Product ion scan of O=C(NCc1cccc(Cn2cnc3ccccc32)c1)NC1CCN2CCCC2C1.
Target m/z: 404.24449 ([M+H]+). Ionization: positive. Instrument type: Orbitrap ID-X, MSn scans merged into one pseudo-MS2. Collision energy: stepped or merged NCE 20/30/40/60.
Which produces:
mass: [55.05418, 70.06502, 80.04929, 91.05420, 96.08068, 105.06968, 120.08065, 122.09631, 124.11200, 141.13872, 146.05992, 165.10240, 167.11795, 238.13432, 264.11319, 404.24480]
rel_int: [0.39, 0.19, 0.10, 0.09, 0.11, 0.04, 0.06, 0.44, 0.96, 1.00, 0.38, 0.14, 0.23, 0.05, 0.22, 0.27]
